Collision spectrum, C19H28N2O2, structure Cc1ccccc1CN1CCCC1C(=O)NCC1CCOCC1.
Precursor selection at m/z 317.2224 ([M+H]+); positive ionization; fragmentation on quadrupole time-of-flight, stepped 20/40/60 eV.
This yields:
abundant [> 30 %]: 105.0705 317.2229 | less abundant [5–30 %]: 174.1280 77.0392 79.0549 103.0548 | low abundance [≤ 5 %]: 211.1446
